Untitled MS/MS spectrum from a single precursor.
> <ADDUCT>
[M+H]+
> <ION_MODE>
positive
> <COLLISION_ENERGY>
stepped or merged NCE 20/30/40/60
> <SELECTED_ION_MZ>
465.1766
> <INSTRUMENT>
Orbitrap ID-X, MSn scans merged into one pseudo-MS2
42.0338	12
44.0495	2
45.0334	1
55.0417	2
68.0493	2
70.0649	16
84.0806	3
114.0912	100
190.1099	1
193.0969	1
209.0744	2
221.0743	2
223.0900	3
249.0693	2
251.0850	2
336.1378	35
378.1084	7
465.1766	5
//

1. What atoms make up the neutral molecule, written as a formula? C22H26F2N4O3S
2. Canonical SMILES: O=C(CSc1nc(=O)n(CCN2CCOCC2)c2c1CCCC2)Nc1ccc(F)c(F)c1
